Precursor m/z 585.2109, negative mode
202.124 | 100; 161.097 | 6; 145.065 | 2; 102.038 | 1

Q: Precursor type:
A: [2M-H]-
Q: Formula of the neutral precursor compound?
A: C15H19NO3S
Q: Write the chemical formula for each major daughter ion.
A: 202.124 C13H16NO-
Q: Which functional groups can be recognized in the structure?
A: carboxylic acid, amide, thioether, benzene ring
Q: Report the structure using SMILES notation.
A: Cc1cccc(CCC(=O)NC2(C(=O)O)CCSC2)c1
Q: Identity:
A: 3-[3-(3-methylphenyl)propanamido]thiolane-3-carboxylic acid
Q: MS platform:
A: Bruker timsTOF Pro 2
Q: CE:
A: 60 eV
Q: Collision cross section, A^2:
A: 237.5
